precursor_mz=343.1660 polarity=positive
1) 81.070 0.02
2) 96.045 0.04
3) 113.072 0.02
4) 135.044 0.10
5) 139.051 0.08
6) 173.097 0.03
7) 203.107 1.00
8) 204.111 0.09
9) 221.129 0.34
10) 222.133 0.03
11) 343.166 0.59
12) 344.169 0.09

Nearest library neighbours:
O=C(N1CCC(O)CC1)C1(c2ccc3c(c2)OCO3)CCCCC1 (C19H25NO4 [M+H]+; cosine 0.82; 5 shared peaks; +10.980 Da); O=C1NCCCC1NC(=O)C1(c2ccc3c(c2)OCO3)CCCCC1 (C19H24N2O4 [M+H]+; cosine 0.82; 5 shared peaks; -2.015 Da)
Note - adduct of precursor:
[M+H]+
Formulas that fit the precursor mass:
C10H24FN6O4P (+1.9 ppm), C19H22N2O4 (+2.2 ppm), C14H23ClN6O2 (+4.7 ppm), C20H23FN2S (+6.2 ppm), C12H19FN8O3 (+6.7 ppm); 56 CHNOPSFCl formulas within 10 ppm
From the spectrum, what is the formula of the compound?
C19H22N2O4
What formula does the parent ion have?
C19H23N2O4+
Peak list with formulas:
221.129 C12H17N2O2+, 203.107 C13H15O2+, 139.051 C6H7N2O2+, 135.044 C8H7O2+, 96.045 C5H6NO+
In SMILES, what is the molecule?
Cc1cc(CNC(=O)C2(c3ccc4c(c3)OCO4)CCCCC2)on1
MS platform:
Bruker timsTOF Pro 2
Energy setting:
20 eV
CCS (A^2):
183.7
